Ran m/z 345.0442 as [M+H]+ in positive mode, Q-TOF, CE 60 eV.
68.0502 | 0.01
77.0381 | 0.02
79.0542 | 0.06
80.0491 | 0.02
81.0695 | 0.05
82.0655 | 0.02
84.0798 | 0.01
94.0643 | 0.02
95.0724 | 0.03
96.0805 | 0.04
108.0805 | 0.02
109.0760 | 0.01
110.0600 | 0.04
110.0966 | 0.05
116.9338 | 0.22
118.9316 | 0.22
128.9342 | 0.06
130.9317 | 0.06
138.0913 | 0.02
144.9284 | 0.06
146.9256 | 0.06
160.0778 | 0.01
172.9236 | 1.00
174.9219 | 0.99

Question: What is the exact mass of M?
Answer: 344.0372
Question: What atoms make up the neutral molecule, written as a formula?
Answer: C13H17BrN2O4
Question: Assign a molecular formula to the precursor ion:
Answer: C13H18BrN2O4+
Question: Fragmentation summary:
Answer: 172.9236 C5H2BrO2+, 144.9284 C4H2BrO+, 128.9342 C4H2Br+, 116.9338 C3H2Br+, 110.0966 C7H12N+, 110.0600 C6H8NO+, 81.0695 C6H9+, 79.0542 C6H7+
Question: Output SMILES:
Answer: CNC(=O)CC1(O)CCCN(C(=O)c2occc2Br)C1
